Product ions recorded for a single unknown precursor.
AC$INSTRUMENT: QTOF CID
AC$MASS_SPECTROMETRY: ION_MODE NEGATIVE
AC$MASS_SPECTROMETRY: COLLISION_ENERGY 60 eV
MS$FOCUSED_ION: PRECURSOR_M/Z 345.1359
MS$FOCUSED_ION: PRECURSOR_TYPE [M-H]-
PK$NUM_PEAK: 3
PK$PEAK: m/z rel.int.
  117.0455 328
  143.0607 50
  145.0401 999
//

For [M-H]- the neutral molecule weighs 345.1359 + 1.0073 = 346.1432.
Formula: C20H18N4O2, +0.6 ppm, RDBE 14 (one of 72 candidates at 10 ppm).
Peak-by-peak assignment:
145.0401 C8H5N2O-, loss of C12H12N2O
143.0607 C9H7N2-, loss of C11H10N2O2
117.0455 C7H5N2-, loss of C13H12N2O2
Bond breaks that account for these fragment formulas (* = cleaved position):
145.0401 *c1n[nH]c2ccccc2c1=O
Top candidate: N-(2-cyclopropyl-2,3-dihydro-1H-isoindol-4-yl)-4-oxo-1,4-dihydrocinnoline-3-carboxamide, C20H18N4O2, SMILES c12ccccc1c(=O)c(C(=O)Nc1cccc3c1CN(C1CC1)C3)n[nH]2
